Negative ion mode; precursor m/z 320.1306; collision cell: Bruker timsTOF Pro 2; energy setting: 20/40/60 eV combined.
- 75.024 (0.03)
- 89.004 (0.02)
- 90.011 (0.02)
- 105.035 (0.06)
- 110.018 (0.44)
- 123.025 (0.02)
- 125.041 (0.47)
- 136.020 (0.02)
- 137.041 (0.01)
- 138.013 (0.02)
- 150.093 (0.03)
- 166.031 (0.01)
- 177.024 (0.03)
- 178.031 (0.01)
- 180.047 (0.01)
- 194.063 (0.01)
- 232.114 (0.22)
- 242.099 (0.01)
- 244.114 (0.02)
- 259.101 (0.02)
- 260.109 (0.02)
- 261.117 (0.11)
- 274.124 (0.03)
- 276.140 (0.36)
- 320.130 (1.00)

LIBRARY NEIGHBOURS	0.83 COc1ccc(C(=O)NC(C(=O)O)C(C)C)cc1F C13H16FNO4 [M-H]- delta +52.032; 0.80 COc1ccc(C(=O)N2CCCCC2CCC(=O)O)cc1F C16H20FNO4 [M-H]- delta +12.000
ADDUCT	[M-H]-
NEUTRAL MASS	321.1376
FORMULA	C17H20FNO4
FRAGMENTS	276.140 C16H19FNO2-, 261.117 C15H16FNO2-, 232.114 C14H15FNO-, 177.024 C9H4FNO2-, 150.093 C9H12NO-, 125.041 C7H6FO-, 110.018 C6H3FO-, 105.035 C7H5O-
RDBE	8
NAME	1-(3-fluoro-4-methoxybenzoyl)-octahydro-1H-indole-2-carboxylic acid
SMILES	COc1ccc(C(=O)N2C(C(=O)O)CC3CCCCC32)cc1F
